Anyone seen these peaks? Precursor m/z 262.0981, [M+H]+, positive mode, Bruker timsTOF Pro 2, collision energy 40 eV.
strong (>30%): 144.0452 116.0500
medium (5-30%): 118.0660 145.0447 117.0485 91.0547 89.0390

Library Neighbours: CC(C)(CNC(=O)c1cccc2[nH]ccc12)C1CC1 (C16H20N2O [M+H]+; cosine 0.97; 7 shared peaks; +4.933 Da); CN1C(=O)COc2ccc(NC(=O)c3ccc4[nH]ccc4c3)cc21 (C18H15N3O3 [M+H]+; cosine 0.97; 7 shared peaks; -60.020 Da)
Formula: C16H11N3O
Smiles: N#Cc1ccccc1NC(=O)c1c[nH]c2ccccc12
